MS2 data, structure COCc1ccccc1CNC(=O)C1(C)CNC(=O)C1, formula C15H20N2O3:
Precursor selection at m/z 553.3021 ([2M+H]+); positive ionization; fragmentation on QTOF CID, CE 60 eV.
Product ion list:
* 98.0606 -> 151
* 105.0695 -> 63
* 118.0653 -> 36
* 119.0500 -> 55
* 120.0824 -> 66
* 132.0828 -> 52
* 146.0609 -> 234
* 187.0738 -> 21
* 188.1071 -> 106
* 216.1024 -> 999
* 217.0961 -> 25
* 228.1020 -> 34
* 245.1266 -> 27
